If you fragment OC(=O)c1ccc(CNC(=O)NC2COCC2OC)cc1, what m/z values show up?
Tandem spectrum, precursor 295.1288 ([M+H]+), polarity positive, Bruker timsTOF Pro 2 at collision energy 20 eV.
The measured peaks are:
69.0348 (8, C4H5O+), 86.0611 (70, C4H8NO+), 107.0496 (2, C7H7O+), 118.0870 (70, C5H12NO2+), 135.0448 (40, C8H7O2+), 152.0717 (8, C8H10NO2+), 177.0662 (3, C9H9N2O2+), 195.0774 (31, C9H11N2O3+), 219.0779 (2, C11H11N2O3+), 263.1035 (100, C13H15N2O4+), 295.1298 (94, C14H19N2O5+)
